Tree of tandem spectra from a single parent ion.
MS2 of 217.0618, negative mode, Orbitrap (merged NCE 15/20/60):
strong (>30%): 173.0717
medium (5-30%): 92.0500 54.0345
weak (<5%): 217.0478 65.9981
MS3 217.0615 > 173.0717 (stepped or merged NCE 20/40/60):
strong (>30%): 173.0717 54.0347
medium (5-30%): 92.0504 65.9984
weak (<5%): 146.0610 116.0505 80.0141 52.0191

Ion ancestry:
C11H9N2O3- -(CO2)-> C10H9N2O-
Q: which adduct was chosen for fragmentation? [M-H]-
State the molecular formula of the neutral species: C11H10N2O3
Which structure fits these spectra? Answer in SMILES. O=C(O)CC1=NN(c2ccccc2)C(=O)C1
